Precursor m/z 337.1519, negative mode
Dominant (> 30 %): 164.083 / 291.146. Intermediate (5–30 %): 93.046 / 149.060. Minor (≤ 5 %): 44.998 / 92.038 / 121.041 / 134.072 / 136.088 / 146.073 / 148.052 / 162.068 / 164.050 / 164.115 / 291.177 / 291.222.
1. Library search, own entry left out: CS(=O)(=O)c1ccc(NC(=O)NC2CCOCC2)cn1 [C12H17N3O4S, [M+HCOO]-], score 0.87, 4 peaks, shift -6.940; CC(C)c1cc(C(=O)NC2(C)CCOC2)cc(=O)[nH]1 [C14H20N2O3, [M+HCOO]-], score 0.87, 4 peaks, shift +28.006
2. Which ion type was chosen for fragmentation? [M+HCOO]-
3. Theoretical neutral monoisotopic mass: 292.1535
4. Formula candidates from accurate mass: C14H20N4O3 (+0.5 ppm), C12H22F2N4S (+1.3 ppm), C14H28O2S2 (+2.1 ppm), C9H20F4N4O2 (+5.0 ppm); 7 CHNOPSFCl formulas within 5 ppm
5. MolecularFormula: C14H20N4O3
6. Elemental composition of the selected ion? C15H21N4O5-
7. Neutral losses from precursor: CH2O2 (formic acid from the adduct) to 291.146
8. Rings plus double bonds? 7
9. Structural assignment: CN(C)C(=O)c1cc(NC(=O)NC2(C)CCOC2)ccn1
10. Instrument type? Orbitrap ID-X
11. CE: merged NCE 15/20/60
